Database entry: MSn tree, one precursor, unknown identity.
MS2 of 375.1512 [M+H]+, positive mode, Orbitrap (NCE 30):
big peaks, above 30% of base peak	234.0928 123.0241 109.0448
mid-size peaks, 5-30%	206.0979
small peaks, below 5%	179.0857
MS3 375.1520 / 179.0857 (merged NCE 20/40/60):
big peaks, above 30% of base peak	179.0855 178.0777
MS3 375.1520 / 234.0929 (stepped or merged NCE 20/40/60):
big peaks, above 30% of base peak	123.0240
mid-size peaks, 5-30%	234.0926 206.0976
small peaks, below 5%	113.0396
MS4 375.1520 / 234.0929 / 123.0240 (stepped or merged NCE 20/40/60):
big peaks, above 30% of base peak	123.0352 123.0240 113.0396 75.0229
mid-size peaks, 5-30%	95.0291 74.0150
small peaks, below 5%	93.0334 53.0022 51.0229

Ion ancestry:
C20H21F2N2O3+, minus C7H8FNO gives C13H13FNO2+, minus C6H9NO gives C7H4FO+
Chemical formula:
C20H20F2N2O3
What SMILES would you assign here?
O=C(NOCc1ccc(F)cc1)C1CCCN(C(=O)c2ccc(F)cc2)C1
